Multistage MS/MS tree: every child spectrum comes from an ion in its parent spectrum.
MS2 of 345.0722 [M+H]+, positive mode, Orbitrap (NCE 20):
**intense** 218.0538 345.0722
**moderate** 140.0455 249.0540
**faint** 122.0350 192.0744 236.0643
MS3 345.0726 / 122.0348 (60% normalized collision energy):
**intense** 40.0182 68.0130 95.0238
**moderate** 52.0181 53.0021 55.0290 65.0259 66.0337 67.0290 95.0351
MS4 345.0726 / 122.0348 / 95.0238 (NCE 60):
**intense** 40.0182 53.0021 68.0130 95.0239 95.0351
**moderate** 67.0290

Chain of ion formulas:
C14H13ClF3N4O+, minus C9H9ClF3N gives C5H4N3O+, minus CHN gives C4H3N2O+
Formula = C14H12ClF3N4O
Smiles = O=C(Nc1ccc(Cl)cc1)c1cnn2c1NCCC2C(F)(F)F
